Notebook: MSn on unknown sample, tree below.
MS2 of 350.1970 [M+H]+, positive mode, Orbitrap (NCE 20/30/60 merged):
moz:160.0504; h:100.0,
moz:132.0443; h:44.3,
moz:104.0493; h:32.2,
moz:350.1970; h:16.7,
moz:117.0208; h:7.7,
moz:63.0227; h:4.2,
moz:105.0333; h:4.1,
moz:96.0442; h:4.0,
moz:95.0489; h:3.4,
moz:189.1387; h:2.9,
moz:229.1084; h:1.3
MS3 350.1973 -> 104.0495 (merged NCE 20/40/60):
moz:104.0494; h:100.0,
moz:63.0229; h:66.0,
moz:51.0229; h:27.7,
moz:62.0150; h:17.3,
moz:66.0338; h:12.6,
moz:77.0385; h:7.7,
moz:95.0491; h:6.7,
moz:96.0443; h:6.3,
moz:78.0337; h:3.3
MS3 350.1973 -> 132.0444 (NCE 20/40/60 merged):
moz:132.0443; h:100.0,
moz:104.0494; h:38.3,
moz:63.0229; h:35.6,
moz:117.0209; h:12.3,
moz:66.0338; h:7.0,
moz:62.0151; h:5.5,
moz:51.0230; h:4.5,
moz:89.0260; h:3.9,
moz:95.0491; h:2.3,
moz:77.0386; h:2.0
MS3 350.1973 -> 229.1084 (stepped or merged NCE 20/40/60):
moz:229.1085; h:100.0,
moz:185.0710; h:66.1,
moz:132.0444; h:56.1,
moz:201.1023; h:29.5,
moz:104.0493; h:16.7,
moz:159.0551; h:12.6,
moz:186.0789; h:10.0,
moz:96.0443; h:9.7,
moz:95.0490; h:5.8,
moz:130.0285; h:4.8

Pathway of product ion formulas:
C20H24N5O+ -(C13H18N4O)-> C7H6N+
C20H24N5O+ -(C8H11N)-> C12H13N4O+
Chemical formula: C20H23N5O
Deduced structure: Cc1cccc(N2CCN(C(=O)c3ccc4c(c3)nnn4C)CC2)c1C
